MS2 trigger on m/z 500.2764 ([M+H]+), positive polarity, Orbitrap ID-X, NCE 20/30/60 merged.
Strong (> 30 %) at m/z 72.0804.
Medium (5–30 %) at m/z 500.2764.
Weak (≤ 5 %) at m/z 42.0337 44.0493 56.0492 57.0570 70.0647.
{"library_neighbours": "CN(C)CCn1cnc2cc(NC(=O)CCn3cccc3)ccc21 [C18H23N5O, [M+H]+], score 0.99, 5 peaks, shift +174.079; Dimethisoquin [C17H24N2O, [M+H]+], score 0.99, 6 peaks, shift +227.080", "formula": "C28H33N7O2", "precursor_ion": "C28H34N7O2+", "smiles": "C=CC(=O)Nc1cc(Nc2nccc(-c3cn(C)c4ccccc34)n2)c(OC)cc1N(C)CCN(C)C", "name": "osimertinib"}
